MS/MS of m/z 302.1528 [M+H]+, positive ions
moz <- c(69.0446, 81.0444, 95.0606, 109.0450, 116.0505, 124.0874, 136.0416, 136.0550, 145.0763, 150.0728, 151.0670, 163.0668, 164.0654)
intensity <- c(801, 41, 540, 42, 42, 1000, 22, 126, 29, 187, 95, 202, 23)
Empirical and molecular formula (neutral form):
C14H16FN7
MS2 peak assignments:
124.0874 C6H10N3+, 109.0450 C7H6F+, 95.0606 C5H7N2+, 81.0444 C4H5N2+, 69.0446 C3H5N2+
Propose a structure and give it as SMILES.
c1c(C)ccc(F)c1-n1nnnc1CNCCn1cccn1
Instrument:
Bruker timsTOF Pro 2
Which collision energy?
40 eV
Collision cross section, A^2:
168.3
